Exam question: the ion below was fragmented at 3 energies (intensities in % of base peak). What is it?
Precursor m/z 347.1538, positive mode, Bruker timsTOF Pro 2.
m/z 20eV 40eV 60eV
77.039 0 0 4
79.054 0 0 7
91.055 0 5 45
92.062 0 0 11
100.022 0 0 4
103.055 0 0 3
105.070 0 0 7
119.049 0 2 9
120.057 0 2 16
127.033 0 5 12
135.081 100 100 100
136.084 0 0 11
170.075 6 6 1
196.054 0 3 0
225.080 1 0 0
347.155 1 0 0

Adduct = [M+H]+
Fragments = 135.081 C9H11O+; 127.033 C5H7N2S+; 120.057 C6H6N3+; 91.055 C7H7+
Formula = C17H22N4O2S
Name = N-[(4-methoxy-3-methylphenyl)methyl]-4-(1,3-thiazol-2-yl)piperazine-1-carboxamide
Smiles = COc1ccc(CNC(=O)N2CCN(c3nccs3)CC2)cc1C
